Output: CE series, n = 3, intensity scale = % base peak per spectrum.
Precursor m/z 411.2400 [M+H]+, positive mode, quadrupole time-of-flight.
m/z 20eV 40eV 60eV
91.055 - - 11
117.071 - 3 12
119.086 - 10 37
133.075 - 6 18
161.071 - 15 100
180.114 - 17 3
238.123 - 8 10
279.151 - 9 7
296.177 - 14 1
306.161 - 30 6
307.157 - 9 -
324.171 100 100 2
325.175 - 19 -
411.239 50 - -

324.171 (C19H22N3O2+) is most intense at low collision energy but is overtaken by 161.071 (C9H9N2O+) at high collision energy.
formula: C23H30N4O3
smiles: CCc1ccc(CC(=O)NCC2CCn3ncc(C(=O)N4CCOCC4)c3C2)cc1
